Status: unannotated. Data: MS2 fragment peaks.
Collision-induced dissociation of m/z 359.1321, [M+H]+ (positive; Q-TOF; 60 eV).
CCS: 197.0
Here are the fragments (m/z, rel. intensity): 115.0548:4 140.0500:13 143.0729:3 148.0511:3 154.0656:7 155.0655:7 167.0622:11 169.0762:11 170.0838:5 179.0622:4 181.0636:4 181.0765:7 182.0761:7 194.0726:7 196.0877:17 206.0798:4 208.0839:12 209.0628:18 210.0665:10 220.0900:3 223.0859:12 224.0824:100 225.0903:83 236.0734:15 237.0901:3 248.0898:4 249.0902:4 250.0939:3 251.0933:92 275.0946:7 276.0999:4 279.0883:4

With [M+H]+ as the ion type, we get M = 359.1321 - 1.0073 = 358.1248.
93 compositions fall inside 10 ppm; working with C18H16F2N4O2 (+1.9 ppm; RDBE 12).
Diagnostic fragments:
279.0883 C15H11N4O2+, loss of C3H6F2
251.0933 C14H11N4O+, loss of C4H6F2O
224.0824 C13H10N3O+, loss of C5H7F2NO
210.0665 C12H8N3O+, loss of C6H9F2NO
182.0761 C10H10F2N+, loss of C8H7N3O2
148.0511 C7H6N3O+, loss of C11H11F2NO
140.0500 C10H6N+, loss of C8H11F2N3O2
Fragment-to-structure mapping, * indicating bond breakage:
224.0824 *c1cccc(-c2cnc3[nH]c(=O)n(C)c3c2)c1
210.0665 *c1cccc(-c2cnc3[nH]c(=O)n(*)c3c2)c1
148.0511 *c1cnc2[nH]c(=O)n(C)c2c1
The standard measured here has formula C18H16F2N4O2 and structure Cn1c(=O)[nH]c2ncc(-c3cccc(C(=O)NC4(C(F)F)CC4)c3)cc21.
